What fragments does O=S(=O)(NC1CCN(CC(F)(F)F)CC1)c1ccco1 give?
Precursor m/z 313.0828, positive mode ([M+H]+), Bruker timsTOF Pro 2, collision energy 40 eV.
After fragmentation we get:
82.0661	20	C5H8N+
83.0114	20	C2H2F3+
110.0221	216	C3H3F3N+
112.0377	135	C3H5F3N+
124.0379	42	C4H5F3N+
138.0533	313	C5H7F3N+
164.0692	54	C7H9F3N+
166.0847	999	C7H11F3N+
